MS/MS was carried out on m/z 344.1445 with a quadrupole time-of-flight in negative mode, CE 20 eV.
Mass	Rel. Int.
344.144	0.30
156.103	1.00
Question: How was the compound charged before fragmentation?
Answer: [M-H]-
Question: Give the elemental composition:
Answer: C18H23N3O2S
Question: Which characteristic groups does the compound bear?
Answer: carboxylic acid, tertiary amine, aniline nitrogen, benzene ring, piperidine, thiazole
Question: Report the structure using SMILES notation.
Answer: O=C(O)C1CC(C)N(Cc2csc(Nc3ccccc3)n2)C(C)C1
